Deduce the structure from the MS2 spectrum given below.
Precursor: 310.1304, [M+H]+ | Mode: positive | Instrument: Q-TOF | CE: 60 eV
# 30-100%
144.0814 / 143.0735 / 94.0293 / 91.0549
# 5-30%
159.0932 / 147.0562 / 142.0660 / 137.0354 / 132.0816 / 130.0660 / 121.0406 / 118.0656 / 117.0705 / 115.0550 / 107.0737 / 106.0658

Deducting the [M+H]+ adduct from the precursor gives 310.1304 - 1.0073 = 309.1231 Da.
Mass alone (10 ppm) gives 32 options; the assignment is C16H15N5O2, error +1.8 ppm, RDBE 12.
Which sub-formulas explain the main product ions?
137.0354 C6H5N2O2+, loss of C10H11N3
121.0406 C6H5N2O+, loss of C10H11N3O
94.0293 C5H4NO+, loss of C11H12N4O
91.0549 C7H7+, loss of C9H9N5O2
Interpreted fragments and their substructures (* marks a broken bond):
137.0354 *C(=O)Nc1ncccc1O
121.0406 *C(=O)Nc1ncccc1*
94.0293 *c1ncccc1O
91.0549 *c1cccc(C)c1
Taken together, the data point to Cc1cccc(-n2nnc(C(=O)Nc3ncccc3O)c2C)c1 (C16H15N5O2).
